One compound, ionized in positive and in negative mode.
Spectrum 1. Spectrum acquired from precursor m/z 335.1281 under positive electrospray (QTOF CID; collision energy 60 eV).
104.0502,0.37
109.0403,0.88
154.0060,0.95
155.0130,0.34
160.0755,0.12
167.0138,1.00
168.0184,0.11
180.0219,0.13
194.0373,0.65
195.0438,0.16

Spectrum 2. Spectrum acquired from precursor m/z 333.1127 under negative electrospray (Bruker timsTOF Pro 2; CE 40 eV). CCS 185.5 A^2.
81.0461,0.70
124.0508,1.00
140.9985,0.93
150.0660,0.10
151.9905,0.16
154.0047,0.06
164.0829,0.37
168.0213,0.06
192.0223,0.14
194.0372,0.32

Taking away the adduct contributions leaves 334.1208 from 335.1281 as [M+H]+, 334.1200 from 333.1127 as [M-H]-.
Suggest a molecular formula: C16H19ClN4O2. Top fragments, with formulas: from the [M+H]+ precursor, 194.0373 C10H9ClNO+; 180.0219 C9H7ClNO+; 154.0060 C7H5ClNO+; 109.0403 C5H5N2O+; 104.0502 C7H6N+. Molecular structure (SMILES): COc1ccc(Cl)cc1N1CCC(NC(=O)c2cc(C)n[nH]2)C1.
